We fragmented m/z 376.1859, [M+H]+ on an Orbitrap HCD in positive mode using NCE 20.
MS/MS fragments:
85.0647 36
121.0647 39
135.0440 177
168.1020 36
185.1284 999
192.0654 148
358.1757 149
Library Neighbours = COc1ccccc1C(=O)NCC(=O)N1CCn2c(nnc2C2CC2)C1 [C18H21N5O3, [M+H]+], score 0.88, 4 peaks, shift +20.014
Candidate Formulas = C15H29F3NO4P (0.0 ppm), C19H25N3O5 (-2.1 ppm), C10H27FN7O5P (-2.4 ppm), C13H30ClN3O7 (+3.7 ppm); 34 CHNOPSFCl formulas within 5 ppm
Formula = C19H25N3O5
Fragments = 358.1757 C19H24N3O4+; 192.0654 C10H10NO3+; 185.1284 C9H17N2O2+; 135.0440 C8H7O2+; 121.0647 C8H9O+
Smiles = COc1cccc(C(=O)NCC(=O)NC2CCC(=O)NC2C2CCCO2)c1
